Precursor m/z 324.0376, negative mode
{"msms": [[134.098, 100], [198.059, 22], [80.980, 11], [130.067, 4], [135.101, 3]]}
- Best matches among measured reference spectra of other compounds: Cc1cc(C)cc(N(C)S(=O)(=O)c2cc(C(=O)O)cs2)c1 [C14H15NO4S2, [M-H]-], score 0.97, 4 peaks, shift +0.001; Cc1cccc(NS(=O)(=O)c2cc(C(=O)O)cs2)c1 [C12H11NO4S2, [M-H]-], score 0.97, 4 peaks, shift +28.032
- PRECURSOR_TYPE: [M-H]-
- Anyone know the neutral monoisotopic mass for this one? 325.0442
- Elemental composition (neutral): C14H15NO4S2
- Resolved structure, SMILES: Cc1cccc(N(C)S(=O)(=O)c2cc(C(=O)O)cs2)c1C
- Instrument: Bruker timsTOF Pro 2
- Which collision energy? 20/40/60 eV combined
- Collision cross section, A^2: 185.8
